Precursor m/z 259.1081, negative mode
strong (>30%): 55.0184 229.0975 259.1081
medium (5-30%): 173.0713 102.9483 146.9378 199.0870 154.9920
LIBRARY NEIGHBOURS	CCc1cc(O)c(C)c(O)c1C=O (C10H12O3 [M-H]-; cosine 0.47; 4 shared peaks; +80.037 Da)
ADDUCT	[M-H]-
FORMULA	C14H16N2O3
PRECURSOR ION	C14H15N2O3-
RDBE	8
NAME	3-methyl-N-(2-methyl-1-oxo-2,3-dihydro-1H-isoindol-4-yl)oxetane-3-carboxamide
SMILES	CN1Cc2c(NC(=O)C3(C)COC3)cccc2C1=O
INSTRUMENT	Orbitrap ID-X
COLLISION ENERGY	30% (normalized)
